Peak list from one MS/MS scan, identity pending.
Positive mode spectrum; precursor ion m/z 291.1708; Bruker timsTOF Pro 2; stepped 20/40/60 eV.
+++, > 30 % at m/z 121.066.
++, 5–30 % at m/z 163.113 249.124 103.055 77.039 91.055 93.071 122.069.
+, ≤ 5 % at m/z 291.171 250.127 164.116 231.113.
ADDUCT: [M+H]+
NEUTRAL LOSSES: C3H6 (propene) to 249.124
FORMULA: C16H22N2O3
NAME: 2-oxo-N-{2-[4-(propan-2-yloxy)phenyl]ethyl}pyrrolidine-3-carboxamide
SMILES: CC(C)Oc1ccc(CCNC(=O)C2CCNC2=O)cc1
